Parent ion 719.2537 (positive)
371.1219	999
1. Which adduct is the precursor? [2M+Na]+
2. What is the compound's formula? C15H22F2N2O3S
3. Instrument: Bruker timsTOF Pro 2
4. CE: 20 eV
5. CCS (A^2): 248.5
